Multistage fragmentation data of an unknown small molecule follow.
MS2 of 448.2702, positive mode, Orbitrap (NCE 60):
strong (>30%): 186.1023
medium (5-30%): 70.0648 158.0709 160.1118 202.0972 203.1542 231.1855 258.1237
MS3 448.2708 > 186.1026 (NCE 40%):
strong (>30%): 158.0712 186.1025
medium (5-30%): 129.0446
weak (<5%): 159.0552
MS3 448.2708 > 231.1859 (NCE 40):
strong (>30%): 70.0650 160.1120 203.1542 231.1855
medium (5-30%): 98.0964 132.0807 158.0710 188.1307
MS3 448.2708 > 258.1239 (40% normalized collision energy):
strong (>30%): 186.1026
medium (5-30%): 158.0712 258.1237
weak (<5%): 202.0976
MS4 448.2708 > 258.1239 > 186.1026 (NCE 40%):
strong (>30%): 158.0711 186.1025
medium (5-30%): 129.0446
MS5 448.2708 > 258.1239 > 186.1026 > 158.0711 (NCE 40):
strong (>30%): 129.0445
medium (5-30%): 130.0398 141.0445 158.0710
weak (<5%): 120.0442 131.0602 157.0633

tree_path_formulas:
C26H34N5O2+ -(C15H22N2O2)-> C11H12N3+
C26H34N5O2+ -(C11H11N3O2)-> C15H23N2+
C26H34N5O2+ -(C12H18N2)-> C14H16N3O2+ -(C3H4O2)-> C11H12N3+ -(C2H4)-> C9H8N3+
Note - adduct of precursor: [M+H]+. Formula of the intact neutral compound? C26H33N5O2. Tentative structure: CCOC(=O)c1nc(NCCCN2CCN(c3cc(C)ccc3C)CC2)c2ccccc2n1.
